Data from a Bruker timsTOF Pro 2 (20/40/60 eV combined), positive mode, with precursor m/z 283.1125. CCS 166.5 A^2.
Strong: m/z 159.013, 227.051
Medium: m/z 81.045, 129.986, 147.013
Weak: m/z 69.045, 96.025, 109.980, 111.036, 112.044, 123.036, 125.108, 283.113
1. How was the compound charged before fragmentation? [M+H]+
2. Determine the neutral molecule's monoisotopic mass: 282.1048
3. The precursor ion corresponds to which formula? C13H17ClFN4+
4. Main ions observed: 227.051 C9H9ClFN4+; 159.013 C6H5ClFN2+; 147.013 C5H5ClFN2+
5. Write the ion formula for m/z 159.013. C6H5ClFN2+
6. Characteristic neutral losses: C4H8 (butene) to 227.051
7. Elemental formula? C13H16ClFN4
8. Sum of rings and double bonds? 7
9. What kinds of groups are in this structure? aniline nitrogen, pyridine, pyrazole, aryl fluoride, aryl chloride
10. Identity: N-[(1-tert-butyl-1H-pyrazol-4-yl)methyl]-3-chloro-5-fluoropyridin-2-amine
11. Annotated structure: c1nn(C(C)(C)C)cc1CNc1ncc(F)cc1Cl
